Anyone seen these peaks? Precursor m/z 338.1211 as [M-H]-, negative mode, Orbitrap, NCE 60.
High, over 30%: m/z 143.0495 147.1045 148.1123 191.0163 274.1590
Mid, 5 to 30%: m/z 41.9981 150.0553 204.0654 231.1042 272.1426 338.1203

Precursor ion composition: C20H20NO2S-. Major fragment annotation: 191.0163 C10H7O2S-; 148.1123 C10H14N-; 147.1045 C10H13N-. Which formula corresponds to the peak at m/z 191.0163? C10H7O2S-. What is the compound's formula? C20H21NO2S. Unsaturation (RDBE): 11. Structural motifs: aniline nitrogen, sulfonamide, benzene ring. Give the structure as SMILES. CCCCc1ccc(NS(=O)(=O)c2cccc3ccccc23)cc1.
